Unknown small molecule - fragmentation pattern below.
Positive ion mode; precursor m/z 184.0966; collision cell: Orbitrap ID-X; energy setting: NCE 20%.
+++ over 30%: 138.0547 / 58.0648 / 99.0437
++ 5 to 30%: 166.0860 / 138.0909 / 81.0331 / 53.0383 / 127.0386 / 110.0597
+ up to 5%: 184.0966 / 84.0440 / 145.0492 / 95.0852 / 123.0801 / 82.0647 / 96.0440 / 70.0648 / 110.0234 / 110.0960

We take [M+H]+, so the intact neutral weighs 184.0966 - 1.0073 = 183.0893 Da.
With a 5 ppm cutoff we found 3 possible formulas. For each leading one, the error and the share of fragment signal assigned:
C7H15F2NS 0.0 ppm, 27%
C9H13NO3 -1.2 ppm, 99%
C4H14ClN5O +3.5 ppm, 54%
Anyone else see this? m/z 99.0437 fits C5H7O2+ from C9H13NO3 but nothing from C4H14ClN5O.
Formula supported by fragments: C9H13NO3, -1.2 ppm, RDBE 4.
Peak-by-peak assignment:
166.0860 C9H12NO2+, loss of water (H2O)
138.0909 C8H12NO+, loss of formic acid (or H2O + CO) (CH2O2)
138.0547 C7H8NO2+, loss of C2H6O
127.0386 C6H7O3+, loss of C3H7N
110.0597 C6H8NO+, loss of C3H6O2
99.0437 C5H7O2+, loss of C4H7NO
81.0331 C5H5O+, loss of C4H9NO2
58.0648 C3H8N+, loss of C6H6O3
53.0383 C4H5+, loss of C5H9NO3
Annotated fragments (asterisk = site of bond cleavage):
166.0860 *C(=O)C1(C(=O)NC2CC2)CCC1
138.0909 *C1(C(=O)NC2CC2)CCC1
127.0386 *C(=O)C1(C(=O)O)CCC1
99.0437 *C1(C(=O)O)CCC1
The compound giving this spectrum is 1-(cyclopropylcarbamoyl)cyclobutane-1-carboxylic acid, C9H13NO3, SMILES C(=O)(O)C1(C(=O)NC2CC2)CCC1.
